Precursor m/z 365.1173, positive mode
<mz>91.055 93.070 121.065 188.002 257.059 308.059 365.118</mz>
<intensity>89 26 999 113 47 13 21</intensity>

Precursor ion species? [M+H]+. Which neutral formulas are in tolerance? C11H19F3N2O8 (+1.8 ppm), C17H20N2O5S (+2.0 ppm), C17H27Cl2O2P (-7.0 ppm), C16H23F2O3PS (+7.3 ppm), C10H12F4N10O (-8.6 ppm); 124 CHNOPSFCl formulas within 10 ppm. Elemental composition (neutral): C17H20N2O5S. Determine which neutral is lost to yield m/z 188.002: C11H15NO. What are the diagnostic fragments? 91.055 = benzyl/tropylium. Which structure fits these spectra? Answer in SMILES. CNS(=O)(=O)c1cc(C(=O)N(Cc2ccccc2OC)C2CC2)co1. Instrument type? Bruker timsTOF Pro 2. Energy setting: 20 eV. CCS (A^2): 185.3.
